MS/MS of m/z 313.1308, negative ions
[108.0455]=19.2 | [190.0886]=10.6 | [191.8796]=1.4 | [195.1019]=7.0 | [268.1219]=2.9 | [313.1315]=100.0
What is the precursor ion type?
[M-H]-
Candidate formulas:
C16H18N4O3 (+0.6 ppm), C12H23FO8 (+1.2 ppm), C10H24Cl2N6O (-2.5 ppm), C15H23ClN2O3 (-5.2 ppm), C12H24ClFN2O4 (-8.9 ppm); 41 CHNOPSFCl formulas within 10 ppm
What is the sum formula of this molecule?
C16H18N4O3
Peak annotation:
190.0886 C11H12NO2-, 108.0455 C6H6NO-
List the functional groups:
amide, lactam, phenol, benzene ring, pyrazole
Suggested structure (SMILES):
Cn1cc(N2CC(C(=O)Nc3cccc(O)c3)CCC2=O)cn1
Instrument:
Bruker timsTOF Pro 2
Energy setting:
20 eV
Collision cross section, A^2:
185.5
